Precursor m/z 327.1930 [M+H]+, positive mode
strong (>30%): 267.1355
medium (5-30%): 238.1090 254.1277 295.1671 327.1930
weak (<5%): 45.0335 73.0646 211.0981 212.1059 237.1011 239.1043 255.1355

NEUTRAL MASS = 326.1855
CANDIDATE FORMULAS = C17H22N6O (+0.7 ppm), C15H31ClO5 (-0.9 ppm), C13H27FN2O6 (+1.3 ppm), C14H23FN6O2 (-2.8 ppm), C16H26F4O2 (-3.6 ppm); 18 CHNOPSFCl formulas within 5 ppm
FORMULA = C17H22N6O
RDBE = 10
SMILES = c1(Nc2nc(NCCCOC)nc3c2cnn3C)ccccc1C
INSTRUMENT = Orbitrap ID-X
COLLISION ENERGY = NCE 45
